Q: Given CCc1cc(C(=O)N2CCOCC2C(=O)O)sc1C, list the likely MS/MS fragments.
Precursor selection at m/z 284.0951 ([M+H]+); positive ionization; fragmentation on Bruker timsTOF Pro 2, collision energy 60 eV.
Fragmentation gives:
79.0540:585 81.0696:247 91.0541:342 91.0560:202 92.0618:461 97.0110:414[C5H5S+] 110.0184:257[C6H6S+] 153.0359:999[C8H9OS+]
CCS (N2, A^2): 163.0
